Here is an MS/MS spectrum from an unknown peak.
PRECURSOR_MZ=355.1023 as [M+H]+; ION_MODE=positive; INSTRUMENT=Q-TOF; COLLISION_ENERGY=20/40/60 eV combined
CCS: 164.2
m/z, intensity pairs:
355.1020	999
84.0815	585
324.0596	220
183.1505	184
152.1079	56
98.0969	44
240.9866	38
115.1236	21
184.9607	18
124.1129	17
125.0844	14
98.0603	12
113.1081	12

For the [M+H]+ case the neutral comes to 355.1023 - 1.0073 = 354.0950 Da.
Elemental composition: C16H23BrN2O2, +2.1 ppm, RDBE 6.
So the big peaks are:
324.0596 C15H19BrNO2+, loss of methylamine (CH5N)
183.1505 C10H19N2O+, loss of C6H5BrO
152.1079 C9H14NO+, loss of C7H10BrNO
98.0969 C6H12N+, loss of C10H12BrNO2
84.0815 C5H10N+, loss of C11H14BrNO2; tetrahydropyridinium (piperidine type)
Substructures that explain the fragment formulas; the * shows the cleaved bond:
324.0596 *C1CCCN(C(=O)CCCOc2ccccc2Br)C1
183.1505 *CCCC(=O)N1CCCC(NC)C1
152.1079 *CCCC(=O)N1CCCC(*)C1
98.0969 *CCCC(C*)NC
We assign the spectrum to 4-(2-bromophenoxy)-1-[3-(methylamino)piperidin-1-yl]butan-1-one, formula C16H23BrN2O2, SMILES CNC1CCCN(C(=O)CCCOc2ccccc2Br)C1.
